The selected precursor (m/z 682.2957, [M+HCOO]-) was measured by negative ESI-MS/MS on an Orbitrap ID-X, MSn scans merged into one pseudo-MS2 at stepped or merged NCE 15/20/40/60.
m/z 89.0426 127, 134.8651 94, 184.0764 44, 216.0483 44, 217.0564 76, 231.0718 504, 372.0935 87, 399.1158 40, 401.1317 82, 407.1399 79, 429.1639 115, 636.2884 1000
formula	C38H43N3O4S
fragments	636.2884 C38H42N3O4S-, 429.1639 C26H25N2O2S-, 89.0426 C4H9S-
smiles	CCOc1ccc(-c2ccc(Cn3c(CC(C)(C)C(=O)O)c(SC(C)(C)C)c4cc(OCc5ccc(C)cn5)ccc43)cc2)cn1
name	Fiboflapon
